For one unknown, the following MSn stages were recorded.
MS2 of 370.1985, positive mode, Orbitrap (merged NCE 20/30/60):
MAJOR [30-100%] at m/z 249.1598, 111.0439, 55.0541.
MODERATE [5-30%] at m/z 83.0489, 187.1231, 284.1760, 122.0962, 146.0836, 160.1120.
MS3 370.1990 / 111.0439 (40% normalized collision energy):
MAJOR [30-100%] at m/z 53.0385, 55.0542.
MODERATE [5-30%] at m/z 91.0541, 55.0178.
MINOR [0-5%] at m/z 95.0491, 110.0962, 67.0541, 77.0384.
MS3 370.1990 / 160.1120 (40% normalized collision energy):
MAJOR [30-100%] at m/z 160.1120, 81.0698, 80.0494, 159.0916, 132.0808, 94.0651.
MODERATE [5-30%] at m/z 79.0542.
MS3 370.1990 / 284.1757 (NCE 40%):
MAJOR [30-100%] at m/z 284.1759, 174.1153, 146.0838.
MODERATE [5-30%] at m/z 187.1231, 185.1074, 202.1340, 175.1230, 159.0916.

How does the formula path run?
C18H24N7O2+, minus C12H17N7 gives C6H7O2+
C18H24N7O2+, minus C7H10N6O2 gives C11H14N+
Identify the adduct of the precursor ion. [M+H]+. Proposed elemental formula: C18H23N7O2. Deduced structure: O=C(NCC12CCCC1CN(c1ccc3nnnn3n1)C2)C1=CCOCC1.
